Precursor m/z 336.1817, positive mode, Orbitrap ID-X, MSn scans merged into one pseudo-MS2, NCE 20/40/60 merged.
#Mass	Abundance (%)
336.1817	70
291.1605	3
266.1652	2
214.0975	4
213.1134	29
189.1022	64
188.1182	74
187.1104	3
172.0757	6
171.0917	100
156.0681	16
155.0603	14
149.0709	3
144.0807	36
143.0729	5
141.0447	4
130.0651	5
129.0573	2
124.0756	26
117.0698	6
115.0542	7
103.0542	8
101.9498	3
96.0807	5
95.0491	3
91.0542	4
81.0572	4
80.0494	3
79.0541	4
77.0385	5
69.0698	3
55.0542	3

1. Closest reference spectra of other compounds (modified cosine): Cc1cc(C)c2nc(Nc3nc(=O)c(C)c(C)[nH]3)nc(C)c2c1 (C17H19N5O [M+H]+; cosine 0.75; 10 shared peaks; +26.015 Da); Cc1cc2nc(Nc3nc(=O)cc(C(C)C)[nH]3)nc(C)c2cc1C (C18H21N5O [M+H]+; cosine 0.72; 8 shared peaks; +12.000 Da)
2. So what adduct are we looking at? [M+H]+
3. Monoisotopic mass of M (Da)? 335.1746
4. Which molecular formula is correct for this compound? C19H21N5O
5. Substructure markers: 77.0385 = phenyl
6. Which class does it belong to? Diazanaphthalenes / Benzodiazines
7. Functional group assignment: benzene ring, pyrimidine
8. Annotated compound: 2-[(4,6,8-trimethylquinazolin-2-yl)amino]-3,4,5,6,7,8-hexahydroquinazolin-4-one
9. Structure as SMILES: Cc1cc(C)c2nc(Nc3nc(=O)c4c([nH]3)CCCC4)nc(C)c2c1
